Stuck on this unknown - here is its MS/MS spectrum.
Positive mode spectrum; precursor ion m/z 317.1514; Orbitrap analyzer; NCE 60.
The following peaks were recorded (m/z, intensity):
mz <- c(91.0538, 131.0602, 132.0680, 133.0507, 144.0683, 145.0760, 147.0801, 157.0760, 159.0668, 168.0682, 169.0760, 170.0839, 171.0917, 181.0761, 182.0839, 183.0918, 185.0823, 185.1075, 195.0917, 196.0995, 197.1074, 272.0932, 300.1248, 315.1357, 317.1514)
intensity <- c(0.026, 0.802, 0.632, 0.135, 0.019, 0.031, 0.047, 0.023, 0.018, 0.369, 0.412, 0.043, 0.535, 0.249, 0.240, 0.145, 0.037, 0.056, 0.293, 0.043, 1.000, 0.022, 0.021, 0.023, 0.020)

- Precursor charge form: [M+H]+
- Monoisotopic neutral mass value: 316.1436
- Which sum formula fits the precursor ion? C18H17N6+
- Exercise: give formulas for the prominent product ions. 197.1074 C13H13N2+; 195.0917 C13H11N2+; 181.0761 C12H9N2+; 171.0917 C11H11N2+; 169.0760 C11H9N2+; 168.0682 C11H8N2+; 132.0680 C8H8N2+; 131.0602 C8H7N2+
- Give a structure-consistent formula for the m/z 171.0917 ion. C11H11N2+
- From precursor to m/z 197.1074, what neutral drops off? C5H4N4
- Formula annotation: C18H16N6
- Rings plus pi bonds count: 14
- Functional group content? aniline nitrogen; nitrile; pyridine; piperidine; pyrimidine
- Structural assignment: N#Cc1ccnc(N2CCC(c3ccc4cccnc4n3)CC2)n1
